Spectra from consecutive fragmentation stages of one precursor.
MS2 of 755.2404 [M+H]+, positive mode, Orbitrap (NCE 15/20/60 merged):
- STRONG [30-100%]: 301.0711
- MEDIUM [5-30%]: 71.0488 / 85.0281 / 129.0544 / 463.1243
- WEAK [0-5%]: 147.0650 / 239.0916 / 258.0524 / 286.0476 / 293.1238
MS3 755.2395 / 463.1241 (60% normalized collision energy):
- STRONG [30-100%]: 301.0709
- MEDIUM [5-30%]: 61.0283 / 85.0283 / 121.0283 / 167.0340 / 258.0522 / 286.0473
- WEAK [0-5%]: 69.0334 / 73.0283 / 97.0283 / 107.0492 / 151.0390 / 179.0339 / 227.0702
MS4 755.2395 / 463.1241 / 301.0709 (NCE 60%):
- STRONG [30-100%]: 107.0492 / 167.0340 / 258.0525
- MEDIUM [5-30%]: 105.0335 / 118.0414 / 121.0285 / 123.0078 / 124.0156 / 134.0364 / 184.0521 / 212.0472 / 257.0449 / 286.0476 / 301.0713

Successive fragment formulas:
C34H43O19+, minus C12H20O8 gives C22H23O11+, minus C6H10O5 gives C16H13O6+
1. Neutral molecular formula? C34H42O19
2. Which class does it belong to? Flavonoid glycosides
3. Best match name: Oxytroflavoside G
4. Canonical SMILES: COc1cc(O)c2c(=O)c(OC3OC(COC4OC(C)C(O)C(O)C4O)C(O)C(O)C3OC3OC(C)C(O)C(O)C3O)c(-c3ccc(O)cc3)oc2c1
5. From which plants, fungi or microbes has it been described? Oxytropis falcata
